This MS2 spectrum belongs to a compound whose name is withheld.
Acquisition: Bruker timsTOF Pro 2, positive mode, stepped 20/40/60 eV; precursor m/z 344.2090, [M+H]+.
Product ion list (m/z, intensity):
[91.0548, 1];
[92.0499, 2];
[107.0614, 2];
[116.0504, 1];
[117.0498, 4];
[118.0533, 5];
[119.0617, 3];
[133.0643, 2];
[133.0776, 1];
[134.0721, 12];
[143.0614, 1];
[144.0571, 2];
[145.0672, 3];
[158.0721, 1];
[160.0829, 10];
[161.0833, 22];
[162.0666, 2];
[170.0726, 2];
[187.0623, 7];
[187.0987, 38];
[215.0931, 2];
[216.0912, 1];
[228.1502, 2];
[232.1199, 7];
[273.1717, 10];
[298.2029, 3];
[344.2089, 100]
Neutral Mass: 343.2008
Fragments: 298.2029 C17H24N5+; 232.1199 C11H14N5O+; 187.0987 C10H11N4+; 187.0623 C9H7N4O+; 161.0833 C8H9N4+
Formula: C18H25N5O2
Rdbe: 9
Groups: amide, benzene ring
Smiles: CC(NC(=O)CCC(C)(C)C)C(=O)Nc1ccc(-n2cncn2)cc1
